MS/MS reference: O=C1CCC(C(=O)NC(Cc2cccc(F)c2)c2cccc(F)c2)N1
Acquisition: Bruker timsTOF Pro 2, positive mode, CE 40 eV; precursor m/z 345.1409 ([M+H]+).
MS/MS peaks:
75.0228:4 "C6H3+"
75.0255:3
84.0457:56 "C4H6NO+"
101.0392:15
121.0452:100 "C8H6F+"
129.0674:4 "C5H9N2O2+"
176.0633:10 "C11H9FO+"
177.0704:59 "C14H9+"
184.0681:5
189.0511:3
195.0619:3
196.0694:44
197.0768:91
202.0592:34
215.0661:8 "C14H9F2+"
217.0836:83 "C14H11F2+"
